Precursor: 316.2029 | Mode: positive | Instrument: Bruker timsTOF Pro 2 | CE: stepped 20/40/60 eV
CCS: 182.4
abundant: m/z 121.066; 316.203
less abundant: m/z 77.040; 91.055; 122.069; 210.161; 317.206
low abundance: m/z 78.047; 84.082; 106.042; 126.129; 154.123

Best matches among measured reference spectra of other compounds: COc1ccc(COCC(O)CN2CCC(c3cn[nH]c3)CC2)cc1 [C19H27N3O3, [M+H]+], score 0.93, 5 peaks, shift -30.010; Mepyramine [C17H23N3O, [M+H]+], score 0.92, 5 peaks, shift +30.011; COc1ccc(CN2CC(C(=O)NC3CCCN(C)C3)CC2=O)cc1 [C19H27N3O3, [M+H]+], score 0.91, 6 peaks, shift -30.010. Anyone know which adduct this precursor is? [M+H]+. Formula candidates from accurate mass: C13H28F3N3S (+0.1 ppm), C9H27FN7O2P (+2.7 ppm), C18H25N3O2 (+3.0 ppm), C15H26F5N (-9.3 ppm); 19 CHNOPSFCl formulas within 10 ppm. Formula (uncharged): C18H25N3O2. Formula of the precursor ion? C18H26N3O2+. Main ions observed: 210.161 C11H20N3O+; 121.066 C8H9O+; 91.055 C7H7+; 78.047 C6H6+; 77.040 C6H5+. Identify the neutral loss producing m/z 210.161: C7H6O. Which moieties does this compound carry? methoxy, tertiary amine, benzene ring, piperidine. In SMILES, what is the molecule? CCCN1CCCC(c2nc(Cc3ccc(OC)cc3)no2)C1. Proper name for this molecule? 3-{3-[(4-methoxyphenyl)methyl]-1,2,4-oxadiazol-5-yl}-1-propylpiperidine.
